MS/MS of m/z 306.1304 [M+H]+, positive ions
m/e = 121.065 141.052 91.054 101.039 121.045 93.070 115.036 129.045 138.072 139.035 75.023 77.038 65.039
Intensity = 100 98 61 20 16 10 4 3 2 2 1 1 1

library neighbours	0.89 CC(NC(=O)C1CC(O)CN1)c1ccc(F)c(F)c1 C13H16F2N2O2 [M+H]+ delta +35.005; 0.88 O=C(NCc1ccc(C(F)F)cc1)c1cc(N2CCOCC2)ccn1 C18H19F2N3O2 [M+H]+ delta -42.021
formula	C17H17F2NO2
fragments	141.052 C8H7F2+, 121.065 C8H9O+, 121.045 C8H6F+, 101.039 C8H5+, 91.054 C7H7+
groups	amide; methoxy; benzene ring; aryl fluoride
smiles	COc1ccccc1CC(=O)NC(C)c1ccc(F)c(F)c1
instrument	Bruker timsTOF Pro 2
collision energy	40 eV
ccs	170.5
